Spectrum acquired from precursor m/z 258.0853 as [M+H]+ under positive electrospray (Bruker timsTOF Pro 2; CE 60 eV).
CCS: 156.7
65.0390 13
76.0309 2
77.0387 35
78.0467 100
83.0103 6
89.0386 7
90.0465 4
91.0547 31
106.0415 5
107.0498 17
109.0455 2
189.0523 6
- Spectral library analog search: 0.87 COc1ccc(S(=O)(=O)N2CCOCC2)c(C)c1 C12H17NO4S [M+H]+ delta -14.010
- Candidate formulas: C11H10F3N3O (+1.7 ppm), C8H11F4N3O2 (-2.8 ppm), C9H15N5S2 (+4.4 ppm); 21 CHNOPSFCl formulas within 10 ppm
- Determine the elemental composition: C11H10F3N3O
- Major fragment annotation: 189.0523 C9H8F3O+; 107.0498 C7H7O+; 91.0547 C7H7+; 89.0386 C7H5+; 83.0103 C2H2F3+; 77.0387 C6H5+; 65.0390 C5H5+
- Structural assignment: FC(F)(F)COc1cccc(Cn2ccnn2)c1
